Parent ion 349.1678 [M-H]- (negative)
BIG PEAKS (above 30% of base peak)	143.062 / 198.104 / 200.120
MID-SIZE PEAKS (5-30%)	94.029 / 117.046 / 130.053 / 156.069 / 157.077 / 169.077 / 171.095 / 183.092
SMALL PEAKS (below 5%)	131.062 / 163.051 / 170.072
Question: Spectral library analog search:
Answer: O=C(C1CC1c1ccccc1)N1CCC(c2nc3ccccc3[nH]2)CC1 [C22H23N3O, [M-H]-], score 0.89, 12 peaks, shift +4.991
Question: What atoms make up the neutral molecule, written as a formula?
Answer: C20H22N4O2
Question: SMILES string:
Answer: c12ccccc1nc(C1CCN(C(=O)c3cccnc3OCC)CC1)[nH]2
Question: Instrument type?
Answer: Bruker timsTOF Pro 2
Question: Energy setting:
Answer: 60 eV
Question: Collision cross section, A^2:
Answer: 190.7
